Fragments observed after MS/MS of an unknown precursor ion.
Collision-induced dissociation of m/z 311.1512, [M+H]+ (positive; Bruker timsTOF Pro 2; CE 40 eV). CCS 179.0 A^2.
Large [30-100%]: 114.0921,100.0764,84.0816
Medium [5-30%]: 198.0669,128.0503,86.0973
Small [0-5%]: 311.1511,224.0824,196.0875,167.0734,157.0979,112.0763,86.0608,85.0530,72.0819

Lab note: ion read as [M+H]+, so M = 311.1512 - 1.0073 = 310.1439 Da.
Considering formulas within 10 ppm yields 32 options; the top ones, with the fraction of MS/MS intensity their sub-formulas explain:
C14H19FN4O3 -0.6 ppm, 100%
C9H20ClFN8O +2.1 ppm, 98%
C15H23N2O3P -2.3 ppm, 100%
C17H18N4O2 +3.1 ppm, 100%
C10H15FN10O +8.0 ppm, 99%
Result: C17H18N4O2 (+3.1 ppm, RDBE 11). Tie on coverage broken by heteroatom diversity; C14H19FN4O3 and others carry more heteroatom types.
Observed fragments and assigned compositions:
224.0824 C13H10N3O+, loss of morpholine (C4H9NO)
198.0669 C11H8N3O+, loss of C6H11NO
128.0503 C9H6N+, loss of C8H13N3O2
114.0921 C6H12NO+, loss of C11H7N3O
100.0764 C5H10NO+, loss of C12H9N3O; methylene-morpholinium
86.0973 C5H12N+, loss of C12H7N3O2
84.0816 C5H10N+, loss of C12H9N3O2
Pieces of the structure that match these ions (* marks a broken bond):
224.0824 *CC(*)c1nnc(-c2ccc3ccccc3n2)o1
198.0669 *c1nnc(-c2ccc3ccccc3n2)o1
128.0503 *c1ccc2ccccc2n1
114.0921 *C1CN(CC)CCO1
Formula C17H18N4O2 - structure CCN1CCOC(c2nnc(-c3ccc4ccccc4n3)o2)C1.
